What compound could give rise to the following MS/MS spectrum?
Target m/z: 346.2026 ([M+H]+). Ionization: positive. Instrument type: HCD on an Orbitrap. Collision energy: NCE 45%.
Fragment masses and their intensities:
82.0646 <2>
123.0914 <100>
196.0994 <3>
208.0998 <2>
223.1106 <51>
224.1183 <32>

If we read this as [M+H]+, the neutral should be 346.2026 - 1.0073 = 345.1953 Da.
5 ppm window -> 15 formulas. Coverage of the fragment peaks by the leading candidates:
C21H23N5 -0.1 ppm, 99%
C13H27N7O2S +1.8 ppm, 98%
C18H24FN5O -3.4 ppm, 99%
Tie-break: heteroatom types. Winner C21H23N5 (-0.1 ppm, RDBE 13); runner-up C18H24FN5O needs more element kinds.
Interpreting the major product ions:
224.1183 C14H14N3+, loss of C7H10N2
223.1106 C14H13N3+, loss of C7H11N2
196.0994 C13H12N2+, loss of C8H12N3
123.0914 C7H11N2+, loss of C14H13N3
Substructures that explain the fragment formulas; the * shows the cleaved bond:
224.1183 *Nc1ccc(-c2cn3cccc(C)c3n2)cc1
223.1106 *Nc1ccc(-c2cn3cccc(C)c3n2)cc1
123.0914 *C(C)c1cc(C)n(C)n1
All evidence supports C21H23N5 with the connectivity Cc1cccn2cc(-c3ccc(NC(C)c4cc(C)n(C)n4)cc3)nc12.
